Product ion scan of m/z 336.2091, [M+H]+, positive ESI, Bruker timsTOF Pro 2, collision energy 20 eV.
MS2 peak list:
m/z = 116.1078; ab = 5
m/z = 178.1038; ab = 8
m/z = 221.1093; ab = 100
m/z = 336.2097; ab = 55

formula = C18H26FN3O2
smiles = CN(CC1CCOC1)C(=O)NC1CCCN(c2ccccc2F)C1
